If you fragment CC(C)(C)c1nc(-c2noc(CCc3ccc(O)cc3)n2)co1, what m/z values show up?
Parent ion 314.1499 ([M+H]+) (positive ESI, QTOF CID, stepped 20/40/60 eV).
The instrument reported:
Product m/z,Relative intensity,label
77.0400,8,C6H5+
83.0252,3,C3H3N2O+
107.0502,100,C7H7O+
121.0657,4,C8H9O+
133.0658,4,
161.0694,5,C9H9N2O+
166.0983,27,C8H12N3O+
189.0569,5,
314.1509,57,C17H20N3O3+
